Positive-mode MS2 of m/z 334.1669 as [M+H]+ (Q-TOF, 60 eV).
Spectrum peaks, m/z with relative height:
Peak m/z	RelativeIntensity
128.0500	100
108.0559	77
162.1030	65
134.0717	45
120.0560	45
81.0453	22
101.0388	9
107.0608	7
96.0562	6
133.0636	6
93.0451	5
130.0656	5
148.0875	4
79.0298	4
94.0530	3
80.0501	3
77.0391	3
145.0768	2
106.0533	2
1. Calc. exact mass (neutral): 333.1590
2. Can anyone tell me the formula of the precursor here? C19H20N5O+
3. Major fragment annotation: 162.1030 C9H12N3+; 134.0717 C7H8N3+; 128.0500 C9H6N+; 120.0560 C6H6N3+; 108.0559 C5H6N3+
4. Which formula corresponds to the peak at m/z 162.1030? C9H12N3+
5. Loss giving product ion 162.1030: C10H8N2O
6. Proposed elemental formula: C19H19N5O
7. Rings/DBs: 13
8. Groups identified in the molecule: amide; aniline nitrogen; benzene ring; pyridine; pyrrolidine
9. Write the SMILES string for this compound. O=C(NCC1CCCN1c1cccnn1)c1ccc2ccccc2n1
